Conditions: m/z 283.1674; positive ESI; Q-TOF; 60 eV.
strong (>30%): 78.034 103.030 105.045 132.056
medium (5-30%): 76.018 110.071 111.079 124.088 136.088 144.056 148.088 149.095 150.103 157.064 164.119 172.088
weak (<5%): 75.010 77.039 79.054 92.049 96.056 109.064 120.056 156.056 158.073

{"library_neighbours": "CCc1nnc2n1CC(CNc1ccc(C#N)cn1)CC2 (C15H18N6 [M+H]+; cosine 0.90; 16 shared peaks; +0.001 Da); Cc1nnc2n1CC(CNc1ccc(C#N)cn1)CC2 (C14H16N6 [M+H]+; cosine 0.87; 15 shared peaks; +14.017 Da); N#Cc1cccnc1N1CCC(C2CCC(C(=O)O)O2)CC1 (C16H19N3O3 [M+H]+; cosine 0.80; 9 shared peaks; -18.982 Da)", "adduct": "[M+H]+", "neutral_mass": "282.1593", "candidate_formulas": "C15H18N6 (+2.9 ppm), C14H22N2O4 (+7.7 ppm), C12H24F2N2OS (+8.4 ppm), C14H25F3S (-9.9 ppm); 19 CHNOPSFCl formulas within 10 ppm", "formula": "C15H18N6", "fragments": "172.088 C10H10N3+; 150.103 C8H12N3+; 148.088 C8H10N3+; 132.056 C7H6N3+; 105.045 C6H5N2+; 103.030 C6H3N2+; 78.034 C5H4N+; 76.018 C5H2N+", "rdbe": "10", "smiles": "C(#N)c1cccnc1NCC1CCc2nnc(CC)n2C1"}
